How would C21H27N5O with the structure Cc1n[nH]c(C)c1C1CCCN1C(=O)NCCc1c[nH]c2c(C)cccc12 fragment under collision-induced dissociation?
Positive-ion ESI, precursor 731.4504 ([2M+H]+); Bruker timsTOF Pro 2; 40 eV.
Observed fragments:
70.0654,"26" <C4H8N+>
201.1028,"12" <C12H13N2O+>
270.1613,"100" <C16H20N3O+>
366.2311,"10" <C21H28N5O+>
